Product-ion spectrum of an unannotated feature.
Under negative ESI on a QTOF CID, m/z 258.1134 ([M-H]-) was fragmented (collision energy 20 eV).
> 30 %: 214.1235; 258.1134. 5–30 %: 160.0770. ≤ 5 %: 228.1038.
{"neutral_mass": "259.1208", "precursor_ion": "C15H16NO3-", "fragments": "214.1235 C14H16NO-; 160.0770 C10H10NO-", "neutral_losses": "CO2 (carbon dioxide) to 214.1235", "formula": "C15H17NO3", "rdbe": "8", "groups": "carboxylic acid, amide, benzene ring, pyrrolidine", "smiles": "C1(C(=O)O)CCN(C(=O)c2ccc3c(c2)CCC3)C1"}
